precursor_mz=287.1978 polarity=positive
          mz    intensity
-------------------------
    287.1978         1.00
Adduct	[M+H]+
Formula	C15H22N6
Instrument	Orbitrap ID-X
Collision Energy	NCE 20%
